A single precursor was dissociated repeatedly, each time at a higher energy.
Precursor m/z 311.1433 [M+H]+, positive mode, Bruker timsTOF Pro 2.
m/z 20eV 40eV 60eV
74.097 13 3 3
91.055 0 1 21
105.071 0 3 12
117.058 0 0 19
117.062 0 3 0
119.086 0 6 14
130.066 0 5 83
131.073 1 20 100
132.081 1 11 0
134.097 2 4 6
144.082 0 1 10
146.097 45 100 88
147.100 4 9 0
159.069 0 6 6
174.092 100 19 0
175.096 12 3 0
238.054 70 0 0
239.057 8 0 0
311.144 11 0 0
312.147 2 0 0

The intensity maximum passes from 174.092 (C11H12NO+) at low energy to 131.073 (C9H9N+) at high energy.
Suggest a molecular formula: C15H22N2O3S
Compound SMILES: CCN(CC)S(=O)(=O)CC(=O)N1CCc2ccc(C)cc21
